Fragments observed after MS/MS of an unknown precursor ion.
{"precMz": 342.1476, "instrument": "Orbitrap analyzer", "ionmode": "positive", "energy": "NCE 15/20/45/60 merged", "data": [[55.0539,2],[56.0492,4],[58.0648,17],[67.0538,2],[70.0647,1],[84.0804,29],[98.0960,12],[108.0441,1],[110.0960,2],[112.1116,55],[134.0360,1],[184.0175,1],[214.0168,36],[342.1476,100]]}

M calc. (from [M+H]+): 342.1476 - 1.0073 = 341.1403 Da
Against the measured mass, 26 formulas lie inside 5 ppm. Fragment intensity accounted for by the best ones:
C18H20ClN5 -1.2 ppm, 98%
C9H24N7O3PS +1.3 ppm, 99%
C12H21F2N3O6 +1.4 ppm, 99%
C15H23N3O4S -1.8 ppm, 100%
C13H17F2N7O2 -2.5 ppm, 100%
Tied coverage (C15H23N3O4S / C13H17F2N7O2). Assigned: C15H23N3O4S | -1.8 ppm | RDBE 6
The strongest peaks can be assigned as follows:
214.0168 C8H8NO4S+, loss of C7H16N2
112.1116 C7H14N+, loss of C8H10N2O4S
98.0960 C6H12N+, loss of C9H12N2O4S
84.0804 C5H10N+, loss of C10H14N2O4S
58.0648 C3H8N+, loss of C12H16N2O4S
56.0492 C3H6N+, loss of C12H18N2O4S
Matched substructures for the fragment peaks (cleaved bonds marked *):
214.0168 *C(=O)c1cc(S(N)(=O)=O)ccc1OC
112.1116 *CC1CCCN1CC
98.0960 *C1CCCN1CC
58.0648 *CN(*)CC
Hit: Levosulpiride, C15H23N3O4S, CCN1CCCC1CNC(=O)c1cc(S(N)(=O)=O)ccc1OC
Structural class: Benzene and substituted derivatives / Benzenesulfonamides
